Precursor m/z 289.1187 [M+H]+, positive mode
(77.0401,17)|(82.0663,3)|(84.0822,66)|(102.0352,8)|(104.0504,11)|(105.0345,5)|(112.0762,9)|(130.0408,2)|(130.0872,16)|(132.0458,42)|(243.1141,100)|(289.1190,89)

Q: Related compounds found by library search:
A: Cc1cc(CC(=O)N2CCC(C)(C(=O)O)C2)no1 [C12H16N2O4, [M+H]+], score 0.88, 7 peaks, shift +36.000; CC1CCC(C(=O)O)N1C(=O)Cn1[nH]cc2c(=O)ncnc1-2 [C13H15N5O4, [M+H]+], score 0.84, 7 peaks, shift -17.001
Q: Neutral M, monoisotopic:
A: 288.1110
Q: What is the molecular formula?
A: C15H16N2O4
Q: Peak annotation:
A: 243.1141 C14H15N2O2+, 132.0458 C8H6NO+, 84.0822 C5H10N+
Q: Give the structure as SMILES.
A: CC1(C(=O)O)CCN(C(=O)Cc2noc3ccccc23)C1
Q: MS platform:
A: Bruker timsTOF Pro 2
Q: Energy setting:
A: stepped 20/40/60 eV
Q: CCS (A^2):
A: 165.5
